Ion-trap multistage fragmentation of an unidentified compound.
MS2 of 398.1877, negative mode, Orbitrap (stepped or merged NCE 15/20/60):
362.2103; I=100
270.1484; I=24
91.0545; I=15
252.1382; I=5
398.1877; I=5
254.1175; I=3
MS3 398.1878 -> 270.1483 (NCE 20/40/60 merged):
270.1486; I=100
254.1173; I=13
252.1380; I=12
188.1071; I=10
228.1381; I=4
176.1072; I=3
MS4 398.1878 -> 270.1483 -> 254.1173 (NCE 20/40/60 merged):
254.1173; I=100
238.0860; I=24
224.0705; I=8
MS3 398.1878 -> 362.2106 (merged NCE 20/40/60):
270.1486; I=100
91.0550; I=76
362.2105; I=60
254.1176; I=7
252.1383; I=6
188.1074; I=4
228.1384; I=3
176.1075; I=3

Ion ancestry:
C24H29ClNO2- -(C7H9Cl)-> C17H20NO2- -(CH4)-> C16H16NO2-
C24H29ClNO2- -(ClH)-> C24H28NO2-
adduct	[M+Cl]-
formula	C24H29NO2
smiles	CC1(C)CC(=O)C2=C(C1)NC1=C(C(=O)CC(C)(C)C1)C2Cc1ccccc1
name	9-Benzyl-3,3,6,6-tetramethyl-3,4,6,7,9,10-hexahydro-1,8(2H,5H)-acridinedione
